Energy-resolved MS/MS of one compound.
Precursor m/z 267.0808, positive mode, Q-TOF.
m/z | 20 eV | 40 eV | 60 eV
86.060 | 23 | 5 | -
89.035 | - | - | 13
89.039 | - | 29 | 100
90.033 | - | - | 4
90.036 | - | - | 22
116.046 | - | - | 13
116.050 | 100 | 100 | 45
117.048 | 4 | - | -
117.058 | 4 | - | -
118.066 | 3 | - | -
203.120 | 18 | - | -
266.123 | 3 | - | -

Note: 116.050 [C8H6N+] is the top peak at low CE, replaced by 89.039 [C7H5+] once the energy is high.
What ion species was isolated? [M+H]+
Molecular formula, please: C12H14N2O3S
Connectivity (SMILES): N#Cc1ccccc1CS(=O)(=O)N1CCOCC1
Chemical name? 2-[(morpholine-4-sulfonyl)methyl]benzonitrile
